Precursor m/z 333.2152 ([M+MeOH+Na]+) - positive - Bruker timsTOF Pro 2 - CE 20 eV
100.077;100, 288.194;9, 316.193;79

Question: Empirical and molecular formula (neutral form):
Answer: C16H26N2O2
Question: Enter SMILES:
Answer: CCN(CCO)C(=O)NC(C)Cc1ccc(C)cc1C
